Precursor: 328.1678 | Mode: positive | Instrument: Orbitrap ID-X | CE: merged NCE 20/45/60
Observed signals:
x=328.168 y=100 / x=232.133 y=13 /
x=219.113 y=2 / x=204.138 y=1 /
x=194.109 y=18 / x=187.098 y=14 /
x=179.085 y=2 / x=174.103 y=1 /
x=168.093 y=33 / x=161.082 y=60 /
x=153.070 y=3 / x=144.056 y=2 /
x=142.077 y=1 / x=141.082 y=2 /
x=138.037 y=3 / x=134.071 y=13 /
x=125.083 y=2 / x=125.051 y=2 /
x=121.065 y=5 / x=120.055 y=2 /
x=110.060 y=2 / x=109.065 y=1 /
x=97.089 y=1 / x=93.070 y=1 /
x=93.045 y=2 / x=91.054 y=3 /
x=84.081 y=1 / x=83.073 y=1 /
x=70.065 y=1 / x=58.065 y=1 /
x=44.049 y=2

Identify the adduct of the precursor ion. [M+H]+. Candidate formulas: C16H18FN7 (-0.8 ppm), C10H26ClN7OS (-0.9 ppm), C14H27ClFNO4 (-2.3 ppm), C13H27F2N3S2 (-2.8 ppm), C12H27Cl2N5O (+3.8 ppm); 19 CHNOPSFCl formulas within 5 ppm. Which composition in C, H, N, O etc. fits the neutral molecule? C16H18FN7. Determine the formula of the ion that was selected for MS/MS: C16H19FN7+. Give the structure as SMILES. CCc1ncnc(N2CCN(c3ncnc4cc[nH]c34)CC2)c1F.
